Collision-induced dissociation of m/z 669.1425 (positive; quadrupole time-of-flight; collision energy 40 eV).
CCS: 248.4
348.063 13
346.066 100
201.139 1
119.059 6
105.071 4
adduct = [2M+Na]+
formula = C14H17N3O2S2
fragments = 346.066 C14H17N3NaO2S2+; 105.071 C8H9+
smiles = Cc1cccc(CS(=O)(=O)c2nnc(N3CCCC3)s2)c1
